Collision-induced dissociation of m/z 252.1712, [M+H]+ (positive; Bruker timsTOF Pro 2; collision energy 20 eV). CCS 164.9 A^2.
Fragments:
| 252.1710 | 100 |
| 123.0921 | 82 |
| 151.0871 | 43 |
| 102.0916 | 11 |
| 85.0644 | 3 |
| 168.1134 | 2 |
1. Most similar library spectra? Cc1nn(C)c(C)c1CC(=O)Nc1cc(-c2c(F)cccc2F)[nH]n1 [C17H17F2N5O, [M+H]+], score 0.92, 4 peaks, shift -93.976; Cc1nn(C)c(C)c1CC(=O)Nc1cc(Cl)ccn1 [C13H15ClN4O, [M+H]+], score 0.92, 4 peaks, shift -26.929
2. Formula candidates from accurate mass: C13H21N3O2 (+2.2 ppm), C10H22FN3O3 (-2.4 ppm), C8H22ClN7 (+5.6 ppm); 5 CHNOPSFCl formulas within 10 ppm
3. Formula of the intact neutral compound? C13H21N3O2
4. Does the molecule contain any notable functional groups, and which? amide; pyrazole
5. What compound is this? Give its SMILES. Cc1nn(C)c(C)c1CC(=O)NCC1CCCO1
